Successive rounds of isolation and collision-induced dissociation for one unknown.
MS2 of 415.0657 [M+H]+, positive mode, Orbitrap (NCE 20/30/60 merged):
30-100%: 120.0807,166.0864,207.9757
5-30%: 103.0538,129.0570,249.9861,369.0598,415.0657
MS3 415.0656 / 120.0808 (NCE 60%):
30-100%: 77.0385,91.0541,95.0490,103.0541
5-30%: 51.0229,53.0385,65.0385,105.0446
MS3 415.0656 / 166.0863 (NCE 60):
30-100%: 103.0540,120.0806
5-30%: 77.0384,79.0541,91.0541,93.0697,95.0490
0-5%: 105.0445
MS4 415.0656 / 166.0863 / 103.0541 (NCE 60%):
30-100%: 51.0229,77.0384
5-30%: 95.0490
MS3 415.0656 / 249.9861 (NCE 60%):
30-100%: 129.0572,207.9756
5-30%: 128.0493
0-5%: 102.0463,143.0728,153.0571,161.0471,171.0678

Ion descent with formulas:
C20H20BrN2O3+, minus C12H10BrNO3 gives C8H10N+
C20H20BrN2O3+, minus C11H8BrNO gives C9H12NO2+, minus CH5NO2 gives C8H7+
C20H20BrN2O3+, minus C9H11NO2 gives C11H9BrNO+
Formula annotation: C20H19BrN2O3. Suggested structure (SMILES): O=C(CCn1ccc2c(Br)cccc21)NC(Cc1ccccc1)C(=O)O.
